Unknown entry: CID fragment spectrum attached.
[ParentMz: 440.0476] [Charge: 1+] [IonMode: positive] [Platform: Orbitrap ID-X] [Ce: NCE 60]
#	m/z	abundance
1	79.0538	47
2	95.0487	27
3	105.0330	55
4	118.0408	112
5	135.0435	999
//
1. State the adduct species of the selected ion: [M+H]+
2. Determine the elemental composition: C22H18BrNO4
3. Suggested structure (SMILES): O=C(NCc1ccc2c(c1)OCO2)c1ccc(COc2ccc(Br)cc2)cc1
